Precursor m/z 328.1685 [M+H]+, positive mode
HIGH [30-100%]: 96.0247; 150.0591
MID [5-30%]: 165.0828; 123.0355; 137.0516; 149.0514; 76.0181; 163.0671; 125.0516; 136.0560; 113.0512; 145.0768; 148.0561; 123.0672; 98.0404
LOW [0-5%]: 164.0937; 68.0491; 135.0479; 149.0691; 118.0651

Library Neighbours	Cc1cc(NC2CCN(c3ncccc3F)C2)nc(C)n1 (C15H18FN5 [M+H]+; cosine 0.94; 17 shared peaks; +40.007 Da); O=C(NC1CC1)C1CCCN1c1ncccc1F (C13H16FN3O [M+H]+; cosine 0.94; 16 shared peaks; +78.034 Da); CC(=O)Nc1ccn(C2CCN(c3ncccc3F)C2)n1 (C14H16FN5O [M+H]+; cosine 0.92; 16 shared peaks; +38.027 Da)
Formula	C16H18FN7
Precursor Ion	C16H19FN7+
Smiles	CCc1cc(NC2CCN(c3ncccc3F)C2)n2ncnc2n1
Name	N-{5-ethyl-[1,2,4]triazolo[1,5-a]pyrimidin-7-yl}-1-(3-fluoropyridin-2-yl)pyrrolidin-3-amine
Instrument	Bruker timsTOF Pro 2
Collision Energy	60 eV
Ccs	176.0
